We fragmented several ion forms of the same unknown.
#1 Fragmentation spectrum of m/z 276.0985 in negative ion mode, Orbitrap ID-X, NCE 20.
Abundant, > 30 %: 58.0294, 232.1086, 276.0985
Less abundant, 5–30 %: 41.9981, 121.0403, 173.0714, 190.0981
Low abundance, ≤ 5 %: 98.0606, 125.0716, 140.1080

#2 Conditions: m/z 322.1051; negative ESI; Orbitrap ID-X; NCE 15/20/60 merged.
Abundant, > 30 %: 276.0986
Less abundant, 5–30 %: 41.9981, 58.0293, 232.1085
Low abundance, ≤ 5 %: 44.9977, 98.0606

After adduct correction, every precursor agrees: 277.1058 from 276.0985 as [M-H]-, 277.1069 from 322.1051 as [M+HCOO]-.
{"formula": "C13H15N3O4", "fragments": "from the [M+HCOO]- precursor, 276.0986 C13H14N3O4-; 232.1085 C12H14N3O2-; 58.0293 C2H4NO-; 44.9977 CHO2-; 41.9981 CNO-", "smiles": "CC(=O)NC1CCN(C(=O)c2ccc(C(=O)O)nc2)C1"}
